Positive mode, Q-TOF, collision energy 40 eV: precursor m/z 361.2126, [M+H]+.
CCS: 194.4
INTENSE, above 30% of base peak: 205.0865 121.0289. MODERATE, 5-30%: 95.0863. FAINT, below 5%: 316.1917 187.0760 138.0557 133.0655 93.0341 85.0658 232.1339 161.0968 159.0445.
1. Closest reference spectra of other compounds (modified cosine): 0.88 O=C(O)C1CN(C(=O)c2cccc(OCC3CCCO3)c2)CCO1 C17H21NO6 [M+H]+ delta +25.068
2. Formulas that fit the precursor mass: C11H30FN6O4P (+0.8 ppm), C20H28N2O4 (+1.2 ppm), C17H32ClF3O2 (+2.9 ppm), C14H30F2N2O6 (-5.2 ppm), C13H25FN8O3 (+5.4 ppm); 40 CHNOPSFCl formulas within 10 ppm
3. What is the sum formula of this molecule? C20H28N2O4
4. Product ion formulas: 316.1917 C19H26NO3+; 205.0865 C12H13O3+; 187.0760 C12H11O2+; 121.0289 C7H5O2+; 95.0863 C7H11+
5. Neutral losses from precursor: CH3NO (formamide (or NH3 + CO)) to 316.1917
6. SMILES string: NC(=O)C1CCC(CNC(=O)c2cccc(OCC3CCCO3)c2)CC1
